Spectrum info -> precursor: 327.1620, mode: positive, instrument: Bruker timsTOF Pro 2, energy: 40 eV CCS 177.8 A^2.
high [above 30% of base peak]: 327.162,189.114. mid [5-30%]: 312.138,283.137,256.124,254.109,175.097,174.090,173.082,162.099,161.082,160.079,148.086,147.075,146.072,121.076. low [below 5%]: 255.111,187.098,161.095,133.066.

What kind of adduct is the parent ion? [M+H]+
Anyone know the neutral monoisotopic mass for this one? 326.1543
Formula, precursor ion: C18H20FN4O+
Fragment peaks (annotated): 312.138 C17H17FN4O+, 175.097 C9H11N4+, 173.082 C9H9N4+, 161.082 C8H9N4+, 148.086 C8H10N3+
Any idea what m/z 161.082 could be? C8H9N4+
What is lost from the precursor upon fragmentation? CH3 (a methyl radical) to 312.138
Top-ranked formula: C18H19FN4O
Total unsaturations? 11
Which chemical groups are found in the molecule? aniline nitrogen, benzene ring, morpholine, pyrimidine, aryl fluoride
Resolved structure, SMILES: c12ncnc(N3CCOC(c4ccccc4F)C3)c1c(CC)c[nH]2
